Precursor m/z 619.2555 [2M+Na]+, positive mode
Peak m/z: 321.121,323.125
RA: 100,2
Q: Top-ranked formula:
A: C17H18N2O3
Q: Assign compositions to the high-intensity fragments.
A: 321.121 C17H18N2NaO3+
Q: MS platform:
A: Bruker timsTOF Pro 2
Q: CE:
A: 20 eV
Q: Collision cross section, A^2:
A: 238.9
